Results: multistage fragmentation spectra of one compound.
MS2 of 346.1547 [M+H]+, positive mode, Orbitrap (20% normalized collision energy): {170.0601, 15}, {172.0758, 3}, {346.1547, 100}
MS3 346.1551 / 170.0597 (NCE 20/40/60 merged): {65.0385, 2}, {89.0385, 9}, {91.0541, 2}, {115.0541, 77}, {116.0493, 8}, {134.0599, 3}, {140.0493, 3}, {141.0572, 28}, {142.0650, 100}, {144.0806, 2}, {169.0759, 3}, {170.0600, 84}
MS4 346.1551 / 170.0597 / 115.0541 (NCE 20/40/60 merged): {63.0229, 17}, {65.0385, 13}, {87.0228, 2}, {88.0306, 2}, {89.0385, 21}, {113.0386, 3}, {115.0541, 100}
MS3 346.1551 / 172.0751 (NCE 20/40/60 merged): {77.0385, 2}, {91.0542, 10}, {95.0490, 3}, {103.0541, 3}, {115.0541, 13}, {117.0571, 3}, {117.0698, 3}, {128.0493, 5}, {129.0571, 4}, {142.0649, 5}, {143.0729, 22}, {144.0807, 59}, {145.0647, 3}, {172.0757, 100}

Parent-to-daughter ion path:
C21H20N3O2+, minus C10H12N2O gives C11H8NO+, minus C2HNO gives C9H7+
C21H20N3O2+, minus C10H10N2O gives C11H10NO+
Neutral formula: C21H19N3O2. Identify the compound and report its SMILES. Cc1ccnc2ccc(C(=O)N3Cc4ccccc4CC3C(N)=O)cc12.
